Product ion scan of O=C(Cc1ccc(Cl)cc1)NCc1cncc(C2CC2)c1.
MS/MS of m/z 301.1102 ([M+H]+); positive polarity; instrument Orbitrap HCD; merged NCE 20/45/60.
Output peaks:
105.0695 108
117.0569 140 C8H7N+
125.0149 194 C7H6Cl+
132.0805 359 C9H10N+
133.0882 99 C9H11N+
149.1071 213 C9H13N2+
301.1096 999 C17H18ClN2O+
